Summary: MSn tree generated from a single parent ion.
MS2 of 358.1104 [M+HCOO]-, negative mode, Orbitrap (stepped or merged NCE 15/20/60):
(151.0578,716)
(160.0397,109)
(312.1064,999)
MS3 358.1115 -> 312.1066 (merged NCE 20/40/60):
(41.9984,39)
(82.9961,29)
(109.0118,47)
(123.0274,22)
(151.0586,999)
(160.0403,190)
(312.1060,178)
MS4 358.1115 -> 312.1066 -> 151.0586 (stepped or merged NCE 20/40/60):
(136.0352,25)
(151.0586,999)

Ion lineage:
C19H20NO4S- -(CH2O2)-> C18H18NO2S- -(C9H7NO2)-> C9H11S-
Formula	C18H19NO2S
Smiles	CC(=O)c1cccc(NC(=O)c2csc3c2CCC(C)C3)c1
